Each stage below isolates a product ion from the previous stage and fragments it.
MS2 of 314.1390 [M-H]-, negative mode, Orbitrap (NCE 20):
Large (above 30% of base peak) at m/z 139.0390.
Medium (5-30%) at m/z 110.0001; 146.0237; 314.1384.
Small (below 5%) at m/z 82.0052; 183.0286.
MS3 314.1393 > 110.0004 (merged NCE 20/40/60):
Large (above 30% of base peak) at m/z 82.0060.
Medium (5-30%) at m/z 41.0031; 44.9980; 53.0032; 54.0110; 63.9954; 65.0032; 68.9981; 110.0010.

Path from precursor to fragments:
C18H20NO4- -(C13H18NO)-> C5H2O3-
1. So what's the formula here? C18H21NO4
2. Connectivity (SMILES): c1c(C(=O)Nc2ccc(CCCC)cc2)occ(OCC)c1=O
